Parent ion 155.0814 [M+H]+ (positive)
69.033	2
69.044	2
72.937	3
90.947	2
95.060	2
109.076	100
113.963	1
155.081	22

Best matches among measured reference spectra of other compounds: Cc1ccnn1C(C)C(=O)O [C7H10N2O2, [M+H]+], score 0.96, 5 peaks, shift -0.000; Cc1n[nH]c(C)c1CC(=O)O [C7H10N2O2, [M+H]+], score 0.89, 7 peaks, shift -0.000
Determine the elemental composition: C7H10N2O2
What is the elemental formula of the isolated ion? C7H11N2O2+
What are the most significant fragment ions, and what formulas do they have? 109.076 C6H9N2+
Can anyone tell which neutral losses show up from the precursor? CH2O2 (formic acid (or H2O + CO)) to 109.076
Key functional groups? carboxylic acid, pyrazole
Structure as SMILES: C(=O)(O)Cc1cnn(C)c1C
Instrument: Orbitrap ID-X
Collision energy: NCE 30
